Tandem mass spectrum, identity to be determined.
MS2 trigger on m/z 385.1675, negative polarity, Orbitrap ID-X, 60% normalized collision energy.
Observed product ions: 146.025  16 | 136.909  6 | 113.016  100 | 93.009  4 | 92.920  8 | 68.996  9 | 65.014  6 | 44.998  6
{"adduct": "[M-H]-", "formula": "C20H23FN4O3", "smiles": "COc1cccc(NC(=O)N2CC3CCCC3(COc3ncc(F)cn3)C2)c1"}
